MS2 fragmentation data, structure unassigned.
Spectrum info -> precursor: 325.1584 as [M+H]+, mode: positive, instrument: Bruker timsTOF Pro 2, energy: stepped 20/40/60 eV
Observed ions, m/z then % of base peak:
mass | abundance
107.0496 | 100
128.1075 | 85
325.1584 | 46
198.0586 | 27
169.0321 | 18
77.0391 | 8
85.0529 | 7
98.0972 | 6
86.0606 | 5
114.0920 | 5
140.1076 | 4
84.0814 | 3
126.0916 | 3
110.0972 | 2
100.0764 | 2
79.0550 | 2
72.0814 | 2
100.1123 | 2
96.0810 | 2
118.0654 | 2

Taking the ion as [M+H]+, the neutral mass is 325.1584 - 1.0073 = 324.1511 Da.
Taking C16H24N2O3S from the 39 candidates at 10 ppm (+1.1 ppm error, RDBE 6).
Top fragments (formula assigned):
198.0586 C9H12NO2S+, loss of C7H13NO
169.0321 C8H9O2S+, loss of C8H16N2O
128.1075 C7H14NO+, loss of C9H11NO2S
107.0496 C7H7O+, loss of C9H18N2O2S
98.0972 C6H12N+, loss of C10H13NO3S
85.0529 C4H7NO+, loss of C12H18NO2S
77.0391 C6H5+, loss of C10H20N2O3S; phenyl
Cleavage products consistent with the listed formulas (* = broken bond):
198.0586 *CNCc1ccc(S(C)(=O)=O)cc1
169.0321 *Cc1ccc(S(C)(=O)=O)cc1
128.1075 *C1CN(C2CC2)CCO1
98.0972 *CCN(C*)C1CC1
Structure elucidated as CS(=O)(=O)c1ccc(CNCC2CN(C3CC3)CCO2)cc1; its formula is C16H24N2O3S.
